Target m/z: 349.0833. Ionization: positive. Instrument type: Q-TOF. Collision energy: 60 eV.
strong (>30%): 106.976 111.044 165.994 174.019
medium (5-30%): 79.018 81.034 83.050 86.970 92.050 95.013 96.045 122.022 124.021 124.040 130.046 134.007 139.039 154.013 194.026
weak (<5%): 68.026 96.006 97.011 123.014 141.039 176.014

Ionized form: [M+H]+. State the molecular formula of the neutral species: C14H15F3N2O3S. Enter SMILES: CCC(NC(=O)c1ccc(COC)o1)c1nc(C(F)(F)F)cs1.
